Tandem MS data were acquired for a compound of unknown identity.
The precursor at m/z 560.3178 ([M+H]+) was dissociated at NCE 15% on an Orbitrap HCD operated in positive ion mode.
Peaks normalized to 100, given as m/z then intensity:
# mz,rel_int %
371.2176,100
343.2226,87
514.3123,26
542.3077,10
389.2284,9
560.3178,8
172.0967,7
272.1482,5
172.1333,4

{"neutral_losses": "H2O (water) to 542.3077, CH2O2 (formic acid (or H2O + CO)) to 514.3123", "formula": "C26H45N3O10", "class": "Peptidomimetics / Depsipeptides", "groups": "carboxylic acid; ester; amide; alcohol", "smiles": "O=C(OC(C)C(=O)NC(C(=O)O)C(C)C)C(NC(=O)C(OC(=O)C(NC(=O)C(C)O)C(C)C)C(C)C)C(C)C"}
